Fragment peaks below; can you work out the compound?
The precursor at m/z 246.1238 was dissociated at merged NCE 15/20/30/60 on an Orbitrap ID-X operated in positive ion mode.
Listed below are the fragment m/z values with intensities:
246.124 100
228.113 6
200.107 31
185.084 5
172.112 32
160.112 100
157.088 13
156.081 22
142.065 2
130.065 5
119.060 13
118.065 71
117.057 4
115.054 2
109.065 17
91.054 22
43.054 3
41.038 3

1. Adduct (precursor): [M+H]+
2. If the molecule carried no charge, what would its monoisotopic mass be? 245.1164
3. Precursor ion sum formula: C13H16N3O2+
4. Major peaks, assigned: 228.113 C13H14N3O+; 91.054 C7H7+; 43.054 C3H7+
5. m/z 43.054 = C3H7+
6. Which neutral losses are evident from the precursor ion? H2O (water) to 228.113
7. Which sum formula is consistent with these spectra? C13H15N3O2
8. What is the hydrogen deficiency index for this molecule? 8
9. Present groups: carboxylic acid, benzene ring
10. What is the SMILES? Cc1ccc(-n2nnc(C(=O)O)c2C(C)C)cc1
11. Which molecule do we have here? 1-(4-methylphenyl)-5-(propan-2-yl)-1H-1,2,3-triazole-4-carboxylic acid
